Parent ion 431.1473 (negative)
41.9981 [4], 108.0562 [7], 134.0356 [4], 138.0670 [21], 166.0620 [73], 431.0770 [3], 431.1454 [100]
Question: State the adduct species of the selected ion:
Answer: [M-H]-
Question: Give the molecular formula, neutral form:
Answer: C22H20N6O4
Question: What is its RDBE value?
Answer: 16
Question: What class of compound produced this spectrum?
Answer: Organic oxygen compounds > Organooxygen compounds > Ethers
Question: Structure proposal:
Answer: Cc1cnc(NC(=O)c2cc(Oc3cnc(C(=O)N(C)C)nc3)c3cc(C)oc3c2)cn1
Question: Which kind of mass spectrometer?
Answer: Orbitrap ID-X
Question: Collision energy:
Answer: NCE 20/45/60 merged
